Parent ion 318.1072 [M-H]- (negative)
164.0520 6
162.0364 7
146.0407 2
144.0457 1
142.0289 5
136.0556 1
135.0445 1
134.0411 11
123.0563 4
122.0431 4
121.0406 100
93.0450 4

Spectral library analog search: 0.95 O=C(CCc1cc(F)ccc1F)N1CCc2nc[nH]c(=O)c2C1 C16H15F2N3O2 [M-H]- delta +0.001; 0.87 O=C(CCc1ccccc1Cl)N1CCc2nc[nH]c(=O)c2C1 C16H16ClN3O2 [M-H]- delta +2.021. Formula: C16H15F2N3O2. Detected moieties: amide, benzene ring, pyrimidine, aryl fluoride. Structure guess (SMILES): O=C(CCc1cccc(F)c1F)N1CCc2nc[nH]c(=O)c2C1. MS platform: Bruker timsTOF Pro 2. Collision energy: 60 eV. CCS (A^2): 169.8.
